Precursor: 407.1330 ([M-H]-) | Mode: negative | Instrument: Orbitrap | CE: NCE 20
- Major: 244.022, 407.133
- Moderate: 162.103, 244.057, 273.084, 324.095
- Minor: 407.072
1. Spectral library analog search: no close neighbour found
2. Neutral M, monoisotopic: 408.1409
3. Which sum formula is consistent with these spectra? C19H19F3N4O3
4. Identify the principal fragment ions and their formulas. 162.103 C9H12N3-
5. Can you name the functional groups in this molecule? amide, benzene ring, pyridine, piperazine, trifluoromethyl
6. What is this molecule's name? N-{2-OXO-2-[4-(PYRIDIN-2-YL)PIPERAZIN-1-YL]ETHYL}-4-(TRIFLUOROMETHOXY)BENZAMIDE
7. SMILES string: N(CC(=O)N1CCN(c2ccccn2)CC1)C(=O)c1ccc(OC(F)(F)F)cc1
